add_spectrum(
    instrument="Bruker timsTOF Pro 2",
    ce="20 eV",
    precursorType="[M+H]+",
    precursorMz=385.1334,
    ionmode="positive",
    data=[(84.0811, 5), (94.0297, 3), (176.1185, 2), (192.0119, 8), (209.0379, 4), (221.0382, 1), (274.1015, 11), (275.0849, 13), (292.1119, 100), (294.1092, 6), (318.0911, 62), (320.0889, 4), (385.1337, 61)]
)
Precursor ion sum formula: C19H21N4O3S+. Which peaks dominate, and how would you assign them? 318.0911 C15H16N3O3S+; 292.1119 C14H18N3O2S+; 275.0849 C14H15N2O2S+. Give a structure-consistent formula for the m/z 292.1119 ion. C14H18N3O2S+. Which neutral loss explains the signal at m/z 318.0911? C4H5N. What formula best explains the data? C19H20N4O3S. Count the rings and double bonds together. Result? 12. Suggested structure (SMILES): Cc1ccc(-c2nc(C(=O)N3CCC(NC(=O)c4ccc[nH]4)CC3)cs2)o1. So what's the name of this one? N-{1-[2-(5-methylfuran-2-yl)-1,3-thiazole-4-carbonyl]piperidin-4-yl}-1H-pyrrole-2-carboxamide.
